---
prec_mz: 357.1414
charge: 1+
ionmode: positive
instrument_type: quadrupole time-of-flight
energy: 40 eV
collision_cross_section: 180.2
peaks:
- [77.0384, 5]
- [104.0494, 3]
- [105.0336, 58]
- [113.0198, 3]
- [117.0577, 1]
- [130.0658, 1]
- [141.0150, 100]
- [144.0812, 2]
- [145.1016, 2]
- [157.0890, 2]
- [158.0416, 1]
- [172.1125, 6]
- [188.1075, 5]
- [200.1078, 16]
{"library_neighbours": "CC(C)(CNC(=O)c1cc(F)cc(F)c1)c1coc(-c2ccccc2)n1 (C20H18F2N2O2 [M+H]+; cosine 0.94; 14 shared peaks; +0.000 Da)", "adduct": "[M+H]+", "candidate_formulas": "C12H20ClF3N6O (+0.6 ppm), C14H26ClFN2O3S (+1.3 ppm), C14H24Cl2F2N4 (-1.4 ppm), C20H18F2N2O2 (+1.4 ppm); 81 CHNOPSFCl formulas within 10 ppm", "formula": "C20H18F2N2O2", "fragments": "188.1075 C12H14NO+; 172.1125 C12H14N+; 141.0150 C7H3F2O+; 105.0336 C7H5O+; 77.0384 C6H5+", "diagnostic_ions": "105.0336 = benzoyl; 77.0384 = phenyl", "smiles": "CC(C)(CNC(=O)c1ccc(F)cc1F)c1coc(-c2ccccc2)n1"}
